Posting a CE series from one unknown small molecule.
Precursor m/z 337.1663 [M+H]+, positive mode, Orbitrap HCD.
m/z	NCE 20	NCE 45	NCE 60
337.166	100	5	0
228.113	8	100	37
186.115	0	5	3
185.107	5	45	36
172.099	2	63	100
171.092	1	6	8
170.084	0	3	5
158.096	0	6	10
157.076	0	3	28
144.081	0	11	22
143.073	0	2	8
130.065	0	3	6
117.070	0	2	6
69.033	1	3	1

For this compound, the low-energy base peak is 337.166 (C19H21N4O2+) and the high-energy base peak is 172.099 (C11H12N2+).
1. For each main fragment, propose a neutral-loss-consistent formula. 228.113 C13H14N3O+; 185.107 C12H13N2+; 172.099 C11H12N2+; 157.076 C10H9N2+
2. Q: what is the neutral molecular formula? C19H20N4O2
3. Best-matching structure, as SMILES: Cn1nccc1-c1ccc(CCNC(=O)c2cc(C3CC3)on2)cc1
